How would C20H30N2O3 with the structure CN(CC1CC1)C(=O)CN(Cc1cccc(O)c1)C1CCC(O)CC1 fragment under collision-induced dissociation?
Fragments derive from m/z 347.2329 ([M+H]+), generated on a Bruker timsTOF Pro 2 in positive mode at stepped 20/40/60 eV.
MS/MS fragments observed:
77.0391, 9 C6H5+ | 79.0546, 5 C6H7+ | 81.0701, 4 C6H9+ | 86.0970, 4 C5H12N+ | 107.0498, 98 C7H7O+ | 136.0764, 19 C8H10NO+ | 234.1498, 48 C14H20NO2+ | 249.1606, 28 C14H21N2O2+ | 347.2334, 100 C20H31N2O3+
Collision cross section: 188.7
